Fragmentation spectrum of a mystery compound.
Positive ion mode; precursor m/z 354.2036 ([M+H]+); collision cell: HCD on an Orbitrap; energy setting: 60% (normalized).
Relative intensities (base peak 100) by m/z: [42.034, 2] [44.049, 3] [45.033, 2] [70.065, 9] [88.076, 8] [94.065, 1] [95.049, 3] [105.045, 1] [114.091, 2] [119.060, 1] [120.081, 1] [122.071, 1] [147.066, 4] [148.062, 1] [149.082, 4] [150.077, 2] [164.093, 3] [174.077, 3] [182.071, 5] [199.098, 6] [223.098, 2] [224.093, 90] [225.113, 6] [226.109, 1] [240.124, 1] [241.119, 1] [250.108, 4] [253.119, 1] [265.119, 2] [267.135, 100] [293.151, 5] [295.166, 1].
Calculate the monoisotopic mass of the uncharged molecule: 353.1964
PRECURSOR_FORMULA: C18H24N7O+
Lost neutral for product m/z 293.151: C2H7NO
Top-ranked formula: C18H23N7O
Translate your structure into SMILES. Cn1ncc2c(Nc3ccccc3)nc(N3CCN(CCO)CC3)nc21
